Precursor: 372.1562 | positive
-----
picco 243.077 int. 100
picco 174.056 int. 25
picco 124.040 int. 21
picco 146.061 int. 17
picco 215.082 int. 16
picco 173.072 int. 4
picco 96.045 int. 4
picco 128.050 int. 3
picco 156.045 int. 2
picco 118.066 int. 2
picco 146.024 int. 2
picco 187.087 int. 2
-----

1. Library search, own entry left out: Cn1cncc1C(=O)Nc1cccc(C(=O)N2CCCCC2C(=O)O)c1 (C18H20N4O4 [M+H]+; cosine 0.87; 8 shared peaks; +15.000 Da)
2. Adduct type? [M+H]+
3. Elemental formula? C19H21N3O5
4. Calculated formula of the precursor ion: C19H22N3O5+
5. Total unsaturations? 11
6. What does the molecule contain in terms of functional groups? carboxylic acid, amide, benzene ring, piperidine
7. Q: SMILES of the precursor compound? Cc1nc(C)c(C(=O)Nc2cccc(C(=O)N3CCCCC3C(=O)O)c2)o1
8. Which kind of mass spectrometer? Bruker timsTOF Pro 2
9. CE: 40 eV
10. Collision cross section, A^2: 194.4
